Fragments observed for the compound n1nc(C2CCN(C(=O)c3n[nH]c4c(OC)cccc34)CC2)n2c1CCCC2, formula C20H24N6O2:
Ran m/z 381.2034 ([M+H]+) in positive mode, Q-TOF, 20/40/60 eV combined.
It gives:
82.066[2%]|92.050[3%]|104.028[3%]|119.059[3%]|
120.045[3%]|124.087[9%]|148.087[2%]|150.103[5%]|
160.027[7%]|175.051[45%]|190.134[6%]|205.145[4%]|
207.161[100%]|233.140[4%]|381.204[81%]
